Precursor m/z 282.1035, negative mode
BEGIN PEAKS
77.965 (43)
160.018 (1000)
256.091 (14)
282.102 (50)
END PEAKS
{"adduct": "[M-H]-", "neutral_mass": "283.1103", "formula": "C11H17N5O2S", "smiles": "Cc1c(C(C)NS(=O)(=O)c2cnn(C)c2)cnn1C", "instrument": "Bruker timsTOF Pro 2", "collision_energy": "20 eV", "ccs": "163.1"}
